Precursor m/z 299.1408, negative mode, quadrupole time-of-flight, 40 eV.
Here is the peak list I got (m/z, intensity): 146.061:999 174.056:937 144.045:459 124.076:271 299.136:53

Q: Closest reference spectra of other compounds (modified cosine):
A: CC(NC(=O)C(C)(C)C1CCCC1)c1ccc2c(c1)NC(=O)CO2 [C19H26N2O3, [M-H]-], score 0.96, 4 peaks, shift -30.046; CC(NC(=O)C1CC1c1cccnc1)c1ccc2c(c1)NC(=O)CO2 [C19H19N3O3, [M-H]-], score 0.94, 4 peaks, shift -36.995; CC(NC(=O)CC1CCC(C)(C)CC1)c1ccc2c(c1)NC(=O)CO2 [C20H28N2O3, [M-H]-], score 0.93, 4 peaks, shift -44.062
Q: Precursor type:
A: [M-H]-
Q: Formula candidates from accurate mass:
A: C11H26Cl2N4O (-1.0 ppm), C17H20N2O3 (+2.3 ppm), C15H25O4P (-3.2 ppm), C9H25ClN6OS (-6.1 ppm); 32 CHNOPSFCl formulas within 10 ppm
Q: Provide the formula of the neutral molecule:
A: C17H20N2O3
Q: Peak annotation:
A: 174.056 C10H8NO2-, 146.061 C9H8NO-, 144.045 C9H6NO-, 124.076 C7H10NO-
Q: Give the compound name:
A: 2-(cyclopent-2-en-1-yl)-N-[1-(3-oxo-3,4-dihydro-2H-1,4-benzoxazin-6-yl)ethyl]acetamide
Q: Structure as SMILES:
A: CC(NC(=O)CC1C=CCC1)c1ccc2c(c1)NC(=O)CO2
